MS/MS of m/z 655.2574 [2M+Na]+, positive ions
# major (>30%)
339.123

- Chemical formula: C16H17FN4O2
- Write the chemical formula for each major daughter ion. 339.123 C16H17FN4NaO2+
- RDBE: 10
- Instrument: Bruker timsTOF Pro 2
- CE: 40 eV
- Collision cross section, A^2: 240.4
